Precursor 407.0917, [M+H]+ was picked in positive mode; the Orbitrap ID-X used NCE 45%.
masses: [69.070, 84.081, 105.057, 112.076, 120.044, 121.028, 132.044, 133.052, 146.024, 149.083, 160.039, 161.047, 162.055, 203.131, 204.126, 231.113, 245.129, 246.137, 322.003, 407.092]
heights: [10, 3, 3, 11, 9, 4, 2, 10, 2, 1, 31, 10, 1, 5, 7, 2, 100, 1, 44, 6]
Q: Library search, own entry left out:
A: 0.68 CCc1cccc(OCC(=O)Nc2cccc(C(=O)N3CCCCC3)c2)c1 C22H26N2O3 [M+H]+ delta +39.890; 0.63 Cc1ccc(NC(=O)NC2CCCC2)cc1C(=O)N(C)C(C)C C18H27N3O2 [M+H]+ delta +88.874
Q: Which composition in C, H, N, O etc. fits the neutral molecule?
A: C20H20Cl2N2O3
Q: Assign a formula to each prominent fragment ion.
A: 322.003 C15H10Cl2NO3+; 245.129 C14H17N2O2+; 160.039 C9H6NO2+; 112.076 C6H10NO+; 69.070 C5H9+
Q: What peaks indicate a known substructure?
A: 84.081 = tetrahydropyridinium (piperidine type)
Q: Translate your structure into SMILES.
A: O=C(COc1ccc(Cl)cc1Cl)Nc1ccc(C(=O)N2CCCCC2)cc1
